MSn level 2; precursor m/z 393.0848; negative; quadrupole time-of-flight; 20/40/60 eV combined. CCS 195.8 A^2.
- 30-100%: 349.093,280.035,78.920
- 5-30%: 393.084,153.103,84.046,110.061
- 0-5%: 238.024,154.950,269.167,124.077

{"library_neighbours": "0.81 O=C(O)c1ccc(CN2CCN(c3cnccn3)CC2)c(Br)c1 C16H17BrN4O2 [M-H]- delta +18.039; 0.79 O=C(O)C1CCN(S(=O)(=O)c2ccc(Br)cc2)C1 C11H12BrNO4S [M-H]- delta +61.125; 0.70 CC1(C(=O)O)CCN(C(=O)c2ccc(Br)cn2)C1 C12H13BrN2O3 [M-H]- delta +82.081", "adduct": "[M-H]-", "formula": "C18H23BrN2O3", "diagnostic_ions": "78.920 = bromide", "groups": "carboxylic acid, amide, tertiary amine, benzene ring, piperazine, aryl bromide", "smiles": "CCC(c1ccc(Br)cc1)N1CCN(C(=O)C2(C(=O)O)CC2)CC1"}
